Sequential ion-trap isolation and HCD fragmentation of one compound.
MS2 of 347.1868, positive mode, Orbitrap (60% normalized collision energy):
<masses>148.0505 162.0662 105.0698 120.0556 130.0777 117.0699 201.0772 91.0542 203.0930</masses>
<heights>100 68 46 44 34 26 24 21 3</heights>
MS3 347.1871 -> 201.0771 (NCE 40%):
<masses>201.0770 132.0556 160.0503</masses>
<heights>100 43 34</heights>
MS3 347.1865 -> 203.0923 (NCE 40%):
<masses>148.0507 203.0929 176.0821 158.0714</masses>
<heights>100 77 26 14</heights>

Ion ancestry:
C21H23N4O+ -(C11H14)-> C10H9N4O+
C21H23N4O+ -(C11H12)-> C10H11N4O+
Q: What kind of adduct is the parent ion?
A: [M+H]+
Q: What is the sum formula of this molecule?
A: C21H22N4O
Q: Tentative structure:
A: C1(N(C(=O)c2cnc3nccn3c2)C2CC(c3ccccc3C)C2)CC1
